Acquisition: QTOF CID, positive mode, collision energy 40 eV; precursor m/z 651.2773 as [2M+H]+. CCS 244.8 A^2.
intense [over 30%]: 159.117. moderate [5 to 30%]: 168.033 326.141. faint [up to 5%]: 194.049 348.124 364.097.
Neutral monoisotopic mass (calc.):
325.1348
Neutral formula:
C16H23NO4S
How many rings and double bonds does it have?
6
Inferred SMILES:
CC(NC(=O)CS(=O)(=O)CCO)c1ccc2c(c1)CCCC2
